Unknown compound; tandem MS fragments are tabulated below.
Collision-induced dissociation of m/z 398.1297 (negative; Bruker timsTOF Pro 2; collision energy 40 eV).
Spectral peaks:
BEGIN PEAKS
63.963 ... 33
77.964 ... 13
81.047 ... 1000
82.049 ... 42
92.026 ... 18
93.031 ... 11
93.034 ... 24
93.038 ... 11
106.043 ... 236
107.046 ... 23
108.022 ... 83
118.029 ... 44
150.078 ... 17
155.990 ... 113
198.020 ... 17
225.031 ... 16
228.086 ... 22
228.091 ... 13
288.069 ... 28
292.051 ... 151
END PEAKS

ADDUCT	[M-H]-
FORMULA	C19H21N5O3S
SMILES	CC(NS(=O)(=O)c1ccc(OCc2ccccc2)cc1)c1nnnn1C1CC1
NAME	4-(benzyloxy)-N-[1-(1-cyclopropyl-1H-1,2,3,4-tetrazol-5-yl)ethyl]benzene-1-sulfonamide
